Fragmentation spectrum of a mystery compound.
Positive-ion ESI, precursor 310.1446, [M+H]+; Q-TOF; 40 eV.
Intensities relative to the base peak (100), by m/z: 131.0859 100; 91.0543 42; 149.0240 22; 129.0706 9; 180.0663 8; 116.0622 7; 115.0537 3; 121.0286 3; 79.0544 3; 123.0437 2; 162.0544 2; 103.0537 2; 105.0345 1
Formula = C19H19NO3
Groups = carboxylic acid, amide, benzene ring
Smiles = CN(C(=O)c1ccc(C(=O)O)cc1)C1CCc2ccccc2C1
Name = 4-[methyl(1,2,3,4-tetrahydronaphthalen-2-yl)carbamoyl]benzoic acid
